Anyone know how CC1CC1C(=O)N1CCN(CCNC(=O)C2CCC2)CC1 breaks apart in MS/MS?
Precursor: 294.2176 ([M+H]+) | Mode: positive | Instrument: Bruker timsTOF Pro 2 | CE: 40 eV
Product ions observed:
83.0501 | 6; 98.0607 | 51; 113.1083 | 8; 126.0921 | 100
CCS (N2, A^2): 179.1
